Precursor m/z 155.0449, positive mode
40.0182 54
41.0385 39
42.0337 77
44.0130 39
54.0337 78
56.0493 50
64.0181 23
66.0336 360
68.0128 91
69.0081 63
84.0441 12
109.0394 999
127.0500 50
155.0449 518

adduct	[M+H]+
neutral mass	154.0378
formula	C6H6N2O3
groups	carboxylic acid, pyrimidine
smiles	Cc1cc(C(=O)O)nc(=O)[nH]1
instrument	Orbitrap ID-X, MSn scans merged into one pseudo-MS2
collision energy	NCE 20/30/40/60 merged
